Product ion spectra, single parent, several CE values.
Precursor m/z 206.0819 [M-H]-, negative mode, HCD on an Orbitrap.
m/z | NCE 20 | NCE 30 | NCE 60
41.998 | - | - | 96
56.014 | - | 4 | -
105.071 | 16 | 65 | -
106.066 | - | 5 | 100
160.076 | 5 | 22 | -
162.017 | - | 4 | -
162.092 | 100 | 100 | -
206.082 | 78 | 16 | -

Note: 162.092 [C10H12NO-] is the top peak at low CE, replaced by 106.066 [C7H8N-] once the energy is high.
What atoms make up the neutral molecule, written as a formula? C11H13NO3. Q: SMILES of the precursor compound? Cc1cc(C)cc(C(=O)NCC(=O)O)c1. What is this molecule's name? 3,5-dimethylbenzoic acid glycine.
